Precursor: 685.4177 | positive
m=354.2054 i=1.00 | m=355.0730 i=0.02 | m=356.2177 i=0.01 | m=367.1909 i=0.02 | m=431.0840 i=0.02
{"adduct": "[2M+Na]+", "neutral_mass": "331.2147", "formula": "C20H29NO3", "instrument": "Bruker timsTOF Pro 2", "collision_energy": "40 eV", "ccs": "245.6"}
